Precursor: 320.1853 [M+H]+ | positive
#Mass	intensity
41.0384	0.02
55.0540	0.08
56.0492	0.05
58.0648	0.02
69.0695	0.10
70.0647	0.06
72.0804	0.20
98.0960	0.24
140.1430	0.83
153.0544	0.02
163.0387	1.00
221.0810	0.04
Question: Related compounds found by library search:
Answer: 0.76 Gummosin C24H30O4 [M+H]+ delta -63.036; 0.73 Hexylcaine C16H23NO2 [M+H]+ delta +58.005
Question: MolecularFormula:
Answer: C18H25NO4
Question: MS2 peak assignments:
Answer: 163.0387 C9H7O3+, 140.1430 C9H18N+, 98.0960 C6H12N+, 72.0804 C4H10N+, 69.0695 C5H9+
Question: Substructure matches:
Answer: ester, tertiary amine, benzene ring, piperidine
Question: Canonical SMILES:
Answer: CC1CCN(CC(C)OC(=O)c2ccc3c(c2)OCCO3)CC1
Question: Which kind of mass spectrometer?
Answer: Orbitrap ID-X
Question: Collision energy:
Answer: NCE 60%
